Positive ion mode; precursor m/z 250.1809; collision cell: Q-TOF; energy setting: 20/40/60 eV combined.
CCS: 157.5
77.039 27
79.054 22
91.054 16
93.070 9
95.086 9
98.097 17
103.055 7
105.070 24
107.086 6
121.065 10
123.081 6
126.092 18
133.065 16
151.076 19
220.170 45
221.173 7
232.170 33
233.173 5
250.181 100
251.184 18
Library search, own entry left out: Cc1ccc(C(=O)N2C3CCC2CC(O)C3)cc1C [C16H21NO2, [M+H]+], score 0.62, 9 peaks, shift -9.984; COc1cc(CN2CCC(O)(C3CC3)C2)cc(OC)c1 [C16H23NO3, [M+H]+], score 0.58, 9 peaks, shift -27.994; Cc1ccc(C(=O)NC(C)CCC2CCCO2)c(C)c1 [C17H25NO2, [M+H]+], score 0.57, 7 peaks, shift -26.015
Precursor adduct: [M+H-H2O]+
Formula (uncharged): C15H25NO3
Which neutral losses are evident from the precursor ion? H2O (water) to 232.170; CH2O (formaldehyde) to 220.170
What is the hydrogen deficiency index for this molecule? 4
Best-matching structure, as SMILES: O=C(N1CCCCCC1)C1(C2(O)CCOCC2)CC1
Proposed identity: 4-[1-(azepane-1-carbonyl)cyclopropyl]oxan-4-ol
